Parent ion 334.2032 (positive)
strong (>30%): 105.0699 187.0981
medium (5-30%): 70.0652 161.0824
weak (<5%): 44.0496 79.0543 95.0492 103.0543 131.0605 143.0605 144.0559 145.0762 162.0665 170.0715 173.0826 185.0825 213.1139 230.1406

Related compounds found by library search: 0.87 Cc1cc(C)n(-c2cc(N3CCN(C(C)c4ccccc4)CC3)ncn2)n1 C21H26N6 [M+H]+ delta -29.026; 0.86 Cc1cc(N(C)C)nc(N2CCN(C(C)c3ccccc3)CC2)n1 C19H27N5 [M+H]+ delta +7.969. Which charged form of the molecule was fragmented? [M+H]+. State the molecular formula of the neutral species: C20H23N5. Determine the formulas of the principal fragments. 230.1406 C12H16N5+, 187.0981 C10H11N4+, 105.0699 C8H9+, 79.0543 C6H7+, 70.0652 C4H8N+. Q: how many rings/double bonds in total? 12. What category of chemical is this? Diazinanes / Piperazines. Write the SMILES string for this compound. CC(Nc1nc(N2CCNCC2)nc2ccccc12)c1ccccc1. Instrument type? Orbitrap ID-X. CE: 60% (normalized).
